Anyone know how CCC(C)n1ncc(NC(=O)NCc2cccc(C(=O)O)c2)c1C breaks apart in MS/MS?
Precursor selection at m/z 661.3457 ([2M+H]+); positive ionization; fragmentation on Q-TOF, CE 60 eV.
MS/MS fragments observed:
124.0517 ... 0.03 "C5H6N3O+" / 135.0454 ... 0.09 "C8H7O2+" / 180.1154 ... 0.27 / 257.1041 ... 1.00 "C13H13N4O2+" / 275.1151 ... 0.27 "C13H15N4O3+" / 313.1678 ... 0.09 "C17H21N4O2+"
